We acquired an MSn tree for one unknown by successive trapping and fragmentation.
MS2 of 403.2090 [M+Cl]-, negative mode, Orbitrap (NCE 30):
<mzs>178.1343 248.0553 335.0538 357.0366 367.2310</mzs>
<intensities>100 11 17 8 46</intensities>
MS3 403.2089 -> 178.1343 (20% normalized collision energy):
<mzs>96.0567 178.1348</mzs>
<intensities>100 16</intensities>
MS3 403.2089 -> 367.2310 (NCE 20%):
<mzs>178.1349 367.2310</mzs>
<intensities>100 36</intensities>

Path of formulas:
C19H30ClF2N4O- -(C9H14ClF2NO)-> C10H16N3-
C19H30ClF2N4O- -(ClH)-> C19H29F2N4O-
- Neutral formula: C19H30F2N4O
- Candidate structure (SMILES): Cc1cn(C2CCCCC2)nc1NC(=O)NC(C)C1CCC(F)(F)CC1
